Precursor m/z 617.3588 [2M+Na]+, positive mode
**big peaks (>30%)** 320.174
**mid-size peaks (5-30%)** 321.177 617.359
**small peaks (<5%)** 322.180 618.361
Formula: C18H23N3O
Instrument: Bruker timsTOF Pro 2
Collision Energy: 20 eV
Ccs: 265.4
